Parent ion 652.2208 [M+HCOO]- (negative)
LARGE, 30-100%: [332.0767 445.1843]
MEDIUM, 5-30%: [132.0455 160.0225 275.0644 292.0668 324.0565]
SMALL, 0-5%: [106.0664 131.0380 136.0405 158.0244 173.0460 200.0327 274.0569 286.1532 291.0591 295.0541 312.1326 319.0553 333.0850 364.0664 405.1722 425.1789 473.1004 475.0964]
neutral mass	607.2229
formula	C32H32F3N5O2S
precursor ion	C33H33F3N5O4S-
rdbe	18
class	Anilides
smiles	CCN1CCN(Cc2ccc(NC(=O)c3ccc(C)c(NC(=O)c4cncc(-c5cccs5)c4)c3)cc2C(F)(F)F)CC1
name	ALW-II-41-27
instrument	Orbitrap ID-X
collision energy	60% (normalized)
